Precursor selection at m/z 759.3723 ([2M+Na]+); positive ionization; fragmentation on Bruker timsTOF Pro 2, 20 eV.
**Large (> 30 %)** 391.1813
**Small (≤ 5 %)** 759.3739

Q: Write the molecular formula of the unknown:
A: C19H26F2N2O3
